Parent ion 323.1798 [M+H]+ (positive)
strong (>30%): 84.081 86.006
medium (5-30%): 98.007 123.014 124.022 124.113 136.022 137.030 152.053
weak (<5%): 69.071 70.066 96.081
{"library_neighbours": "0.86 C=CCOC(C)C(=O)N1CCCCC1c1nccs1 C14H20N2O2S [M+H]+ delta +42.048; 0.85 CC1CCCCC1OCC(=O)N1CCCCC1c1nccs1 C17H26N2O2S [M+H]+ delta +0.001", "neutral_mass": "322.1715", "formula": "C17H26N2O2S", "smiles": "CCC(OC1CCCC1)C(=O)N1CCCCC1c1nccs1", "instrument": "Bruker timsTOF Pro 2", "collision_energy": "60 eV", "ccs": "175.2"}
